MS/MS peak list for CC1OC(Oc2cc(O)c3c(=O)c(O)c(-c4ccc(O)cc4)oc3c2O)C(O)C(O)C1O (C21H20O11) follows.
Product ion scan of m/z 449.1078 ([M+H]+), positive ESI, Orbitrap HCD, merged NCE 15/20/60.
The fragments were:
    121.028   0.096
    153.018   0.025 (C7H5O4+)
    169.013   0.199
    181.013   0.046 (C8H5O5+)
    303.050   1.000 (C15H11O7+)
